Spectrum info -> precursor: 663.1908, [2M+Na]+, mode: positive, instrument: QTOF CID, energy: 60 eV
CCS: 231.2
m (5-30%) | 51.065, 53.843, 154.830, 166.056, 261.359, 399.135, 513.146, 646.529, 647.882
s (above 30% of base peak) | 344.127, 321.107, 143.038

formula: C13H18F2N2O3S
precursor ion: C26H36F4N4NaO6S2+
